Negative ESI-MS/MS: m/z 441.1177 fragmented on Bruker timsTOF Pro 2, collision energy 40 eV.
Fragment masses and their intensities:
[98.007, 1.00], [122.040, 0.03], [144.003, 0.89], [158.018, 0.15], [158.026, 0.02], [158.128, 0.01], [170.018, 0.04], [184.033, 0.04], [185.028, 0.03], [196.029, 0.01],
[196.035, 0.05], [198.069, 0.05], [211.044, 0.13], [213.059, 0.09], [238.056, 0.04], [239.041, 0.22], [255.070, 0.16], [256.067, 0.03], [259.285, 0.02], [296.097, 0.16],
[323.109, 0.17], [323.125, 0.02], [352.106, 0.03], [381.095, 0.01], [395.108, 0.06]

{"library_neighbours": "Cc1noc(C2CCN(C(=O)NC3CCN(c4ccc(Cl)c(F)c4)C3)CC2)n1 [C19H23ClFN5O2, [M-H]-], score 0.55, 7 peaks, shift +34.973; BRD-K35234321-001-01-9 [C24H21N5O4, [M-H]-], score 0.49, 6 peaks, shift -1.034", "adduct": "[M+HCOO]-", "formula": "C18H22ClFN4OS", "precursor_ion": "C19H23ClFN4O3S-", "fragments": "296.097 C14H16ClFN3O-; 255.070 C12H13ClFN2O-; 211.044 C10H9ClFN2-; 158.018 C7H6ClFN-; 98.007 C4H4NS-", "groups": "aniline nitrogen; urea; benzene ring; pyrrolidine; thiazole; aryl fluoride; aryl chloride", "smiles": "Cc1cnc(C(C)(C)NC(=O)NC2CCN(c3ccc(Cl)c(F)c3)C2)s1"}
